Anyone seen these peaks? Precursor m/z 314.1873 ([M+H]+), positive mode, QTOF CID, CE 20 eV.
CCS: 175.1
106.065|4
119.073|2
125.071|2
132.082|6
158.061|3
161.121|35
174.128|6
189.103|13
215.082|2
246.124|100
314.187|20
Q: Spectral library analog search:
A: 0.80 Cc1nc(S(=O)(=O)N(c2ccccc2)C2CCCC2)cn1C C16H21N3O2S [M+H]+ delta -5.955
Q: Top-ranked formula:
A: C18H23N3O2
Q: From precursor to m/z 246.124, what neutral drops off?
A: C5H8
Q: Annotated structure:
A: Cn1c(CN(c2ccccc2)C2CCCC2)cc(=O)n(C)c1=O
